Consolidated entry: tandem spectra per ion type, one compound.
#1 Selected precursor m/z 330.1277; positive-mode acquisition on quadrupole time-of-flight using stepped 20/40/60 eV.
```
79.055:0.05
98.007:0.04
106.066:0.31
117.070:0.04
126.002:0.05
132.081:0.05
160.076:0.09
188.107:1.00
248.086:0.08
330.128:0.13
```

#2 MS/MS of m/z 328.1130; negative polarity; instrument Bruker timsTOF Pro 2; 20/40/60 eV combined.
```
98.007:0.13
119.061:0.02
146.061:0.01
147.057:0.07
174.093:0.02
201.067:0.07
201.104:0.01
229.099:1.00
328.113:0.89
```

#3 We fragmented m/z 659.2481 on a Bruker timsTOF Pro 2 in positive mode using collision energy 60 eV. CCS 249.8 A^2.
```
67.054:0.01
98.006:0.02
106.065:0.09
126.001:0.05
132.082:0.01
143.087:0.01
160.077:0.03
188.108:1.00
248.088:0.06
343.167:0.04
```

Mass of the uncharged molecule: 329.1204 from 330.1277 as [M+H]+; 329.1203 from 328.1130 as [M-H]-; 329.1204 from 659.2481 as [2M+H]+.
Formula	C17H19N3O2S
Fragments	from the [2M+H]+ precursor, 188.108 C12H14NO+, 160.077 C10H10NO+, 126.001 C5H4NOS+, 106.065 C7H8N+
Smiles	Cc1ncc(C(=O)NCc2cccc(NC(=O)C3CCC3)c2)s1
